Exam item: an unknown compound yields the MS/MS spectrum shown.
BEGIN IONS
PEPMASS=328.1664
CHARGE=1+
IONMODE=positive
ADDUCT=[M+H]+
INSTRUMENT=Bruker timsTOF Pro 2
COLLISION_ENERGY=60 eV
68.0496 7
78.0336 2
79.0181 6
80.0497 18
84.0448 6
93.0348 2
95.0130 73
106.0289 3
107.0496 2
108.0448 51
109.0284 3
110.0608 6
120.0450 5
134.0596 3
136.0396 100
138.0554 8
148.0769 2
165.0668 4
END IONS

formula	C18H21N3O3
smiles	c1(N2CCN(C(=O)c3ccc(=O)n(C)c3)CC2)cccc(OC)c1
